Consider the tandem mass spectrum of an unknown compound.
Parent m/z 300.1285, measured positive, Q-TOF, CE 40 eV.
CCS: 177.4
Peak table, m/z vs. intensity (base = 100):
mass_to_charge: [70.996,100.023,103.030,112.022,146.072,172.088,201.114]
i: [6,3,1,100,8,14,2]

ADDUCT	[M+H]+
FORMULA	C15H17N5S
SMILES	Cc1ncc(CN2CCN(c3ccc(C#N)cn3)CC2)s1
NAME	6-{4-[(2-methyl-1,3-thiazol-5-yl)methyl]piperazin-1-yl}pyridine-3-carbonitrile
